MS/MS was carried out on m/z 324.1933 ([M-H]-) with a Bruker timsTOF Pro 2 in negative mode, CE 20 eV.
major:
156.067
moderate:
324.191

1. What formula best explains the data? C16H27N3O4
2. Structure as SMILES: CC1(C)CCN(CCNC(=O)N2CC3COCC3(C(=O)O)C2)C1
